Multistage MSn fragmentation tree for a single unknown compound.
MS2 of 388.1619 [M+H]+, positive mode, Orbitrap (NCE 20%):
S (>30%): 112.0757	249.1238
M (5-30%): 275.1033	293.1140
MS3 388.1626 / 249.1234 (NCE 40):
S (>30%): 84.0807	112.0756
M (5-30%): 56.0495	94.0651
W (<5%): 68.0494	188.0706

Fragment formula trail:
C18H22N5O5+, minus C5H5N3O2 gives C13H17N2O3+
Formula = C18H21N5O5
Smiles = c1c(NC(=O)C2CCN(C(=O)NCc3nc(C)no3)CC2)ccc2c1OCO2
